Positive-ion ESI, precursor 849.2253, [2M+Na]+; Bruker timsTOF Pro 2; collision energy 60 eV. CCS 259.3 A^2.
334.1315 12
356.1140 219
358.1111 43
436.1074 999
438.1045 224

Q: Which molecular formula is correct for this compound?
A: C18H24ClN3O4S
Q: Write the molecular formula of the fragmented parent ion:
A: C36H48Cl2N6NaO8S2+
